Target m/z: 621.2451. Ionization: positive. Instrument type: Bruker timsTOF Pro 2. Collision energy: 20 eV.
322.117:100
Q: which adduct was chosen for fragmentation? [2M+Na]+. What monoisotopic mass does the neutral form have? 299.1270. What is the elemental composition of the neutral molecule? C16H17N3O3. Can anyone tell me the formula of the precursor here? C32H34N6NaO6+. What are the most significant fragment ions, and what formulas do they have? 322.117 C16H17N3NaO3+. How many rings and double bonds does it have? 10.
